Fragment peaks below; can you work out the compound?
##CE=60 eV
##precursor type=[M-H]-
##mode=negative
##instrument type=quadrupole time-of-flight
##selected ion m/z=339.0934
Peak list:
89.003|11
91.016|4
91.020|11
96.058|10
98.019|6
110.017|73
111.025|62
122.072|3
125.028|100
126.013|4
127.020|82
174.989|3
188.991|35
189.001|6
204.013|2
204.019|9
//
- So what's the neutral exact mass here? 340.1005
- Formula, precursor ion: C14H16FN4O3S-
- Looking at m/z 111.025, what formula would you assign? C6H4FO-
- Which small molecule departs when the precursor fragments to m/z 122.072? C8H8FNO3S
- Determine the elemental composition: C14H17FN4O3S
- What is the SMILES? COc1cc(S(=O)(=O)NC2CCc3nc(C)nn3C2)ccc1F
